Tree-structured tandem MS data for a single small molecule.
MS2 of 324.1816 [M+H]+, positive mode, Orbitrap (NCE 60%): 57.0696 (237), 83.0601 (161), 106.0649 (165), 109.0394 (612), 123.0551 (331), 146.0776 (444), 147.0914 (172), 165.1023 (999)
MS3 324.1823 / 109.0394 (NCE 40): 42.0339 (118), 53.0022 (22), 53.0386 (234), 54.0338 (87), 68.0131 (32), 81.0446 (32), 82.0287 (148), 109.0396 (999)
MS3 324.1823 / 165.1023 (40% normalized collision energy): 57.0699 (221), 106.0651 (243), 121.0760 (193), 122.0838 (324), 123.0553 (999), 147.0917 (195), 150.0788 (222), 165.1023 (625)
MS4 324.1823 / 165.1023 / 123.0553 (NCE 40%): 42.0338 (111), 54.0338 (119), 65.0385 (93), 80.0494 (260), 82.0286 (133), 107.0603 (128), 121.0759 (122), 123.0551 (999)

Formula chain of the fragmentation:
C18H22N5O+, minus C13H17N3 gives C5H5N2O+
C18H22N5O+, minus C9H9N3 gives C9H13N2O+, minus C3H6 gives C6H7N2O+
FORMULA: C18H21N5O
SMILES: CC(C)(C)c1nn(C)cc1C(=O)Nc1cccc(-c2cn[nH]c2)c1
